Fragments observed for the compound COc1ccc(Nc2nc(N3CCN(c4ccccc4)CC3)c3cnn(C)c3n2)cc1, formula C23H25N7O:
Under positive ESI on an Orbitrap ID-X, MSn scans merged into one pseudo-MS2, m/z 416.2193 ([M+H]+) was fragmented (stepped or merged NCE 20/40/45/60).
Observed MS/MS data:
# strong, >30%
297.146 [C15H17N6O+]; 416.219 [C23H26N7O+]
# medium, 5-30%
44.049 [C2H6N+]; 108.057; 120.081 [C8H10N+]; 254.103 [C13H12N5O+]; 282.122 [C14H14N6O+]; 323.161 [C17H19N6O+]
